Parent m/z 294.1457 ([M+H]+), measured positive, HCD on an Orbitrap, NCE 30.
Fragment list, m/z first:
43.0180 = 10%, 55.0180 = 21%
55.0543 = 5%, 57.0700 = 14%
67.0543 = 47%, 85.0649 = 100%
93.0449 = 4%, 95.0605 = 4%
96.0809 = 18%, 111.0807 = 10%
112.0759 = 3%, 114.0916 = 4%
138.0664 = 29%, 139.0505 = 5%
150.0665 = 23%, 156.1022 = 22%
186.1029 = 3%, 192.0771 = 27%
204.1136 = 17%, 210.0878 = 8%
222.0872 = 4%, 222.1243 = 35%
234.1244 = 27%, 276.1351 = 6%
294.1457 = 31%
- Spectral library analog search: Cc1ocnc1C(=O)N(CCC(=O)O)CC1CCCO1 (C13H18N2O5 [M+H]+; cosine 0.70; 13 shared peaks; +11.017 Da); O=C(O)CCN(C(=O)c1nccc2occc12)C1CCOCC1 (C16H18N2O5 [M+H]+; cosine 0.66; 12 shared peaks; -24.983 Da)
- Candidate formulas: C17H18F3N (-2.4 ppm), C12H24NO5P (-2.7 ppm), C14H19N3O4 (+3.0 ppm), C12H24FN3S2 (-3.9 ppm); 10 CHNOPSFCl formulas within 5 ppm
- From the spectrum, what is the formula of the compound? C14H19N3O4
- Report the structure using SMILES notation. Cc1cc(C(=O)N(CCC(=O)O)CC2CCCO2)ncn1
